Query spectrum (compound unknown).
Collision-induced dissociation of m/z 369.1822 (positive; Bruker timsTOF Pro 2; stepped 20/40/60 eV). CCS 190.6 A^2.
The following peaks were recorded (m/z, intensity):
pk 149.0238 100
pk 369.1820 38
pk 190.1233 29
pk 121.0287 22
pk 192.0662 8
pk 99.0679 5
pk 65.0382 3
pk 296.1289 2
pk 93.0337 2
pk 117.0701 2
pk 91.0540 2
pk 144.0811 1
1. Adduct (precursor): [M+H]+
2. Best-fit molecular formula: C21H24N2O4
3. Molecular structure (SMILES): CN(CC1OCCN(C)C1c1ccccc1)C(=O)c1cccc(C(=O)O)c1
